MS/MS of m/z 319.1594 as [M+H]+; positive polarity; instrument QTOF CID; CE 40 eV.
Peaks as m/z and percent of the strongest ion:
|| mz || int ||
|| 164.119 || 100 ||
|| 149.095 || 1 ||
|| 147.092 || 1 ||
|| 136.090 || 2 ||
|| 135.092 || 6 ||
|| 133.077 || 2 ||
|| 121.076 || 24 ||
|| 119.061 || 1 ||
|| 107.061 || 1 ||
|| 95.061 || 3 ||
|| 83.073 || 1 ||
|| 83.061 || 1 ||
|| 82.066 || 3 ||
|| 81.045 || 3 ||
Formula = C16H22N4OS
Smiles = C(CNC(=O)CN1CCCC(c2ccn[nH]2)C1)c1cccs1
Name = 2-[3-(1H-pyrazol-5-yl)piperidin-1-yl]-N-[2-(thiophen-2-yl)ethyl]acetamide
